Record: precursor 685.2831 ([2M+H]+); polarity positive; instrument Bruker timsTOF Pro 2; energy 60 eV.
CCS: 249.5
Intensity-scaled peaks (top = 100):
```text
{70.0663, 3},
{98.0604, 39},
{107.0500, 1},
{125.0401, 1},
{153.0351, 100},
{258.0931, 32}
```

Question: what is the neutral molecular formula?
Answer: C19H19FN2O3
Question: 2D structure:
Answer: COc1cc(C(=O)Nc2ccc(CN3CCCC3=O)cc2)ccc1F
Question: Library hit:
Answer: 4-fluoro-3-methoxy-N-{4-[(2-oxopyrrolidin-1-yl)methyl]phenyl}benzamide
